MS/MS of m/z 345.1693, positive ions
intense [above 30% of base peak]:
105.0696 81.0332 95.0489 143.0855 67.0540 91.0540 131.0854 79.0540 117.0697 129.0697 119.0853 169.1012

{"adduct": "[M+H-H2O]+", "formula": "C20H26O6", "np_class": "Terpenoids / Diterpenoids", "groups": "lactone, alcohol, furan", "smiles": "CC1CC(O)C2(CO)C(CO)=CCCC2C12CC(c1ccoc1)OC2=O", "reported_from": "Teucrium resupinatum, Teucrium polium and 3 more", "instrument": "Orbitrap ID-X", "collision_energy": "NCE 60%"}
